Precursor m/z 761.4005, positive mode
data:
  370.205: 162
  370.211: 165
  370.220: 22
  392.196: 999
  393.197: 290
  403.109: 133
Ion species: [2M+Na]+. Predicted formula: C21H27N3O3. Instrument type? Bruker timsTOF Pro 2. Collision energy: 40 eV. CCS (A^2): 266.3.
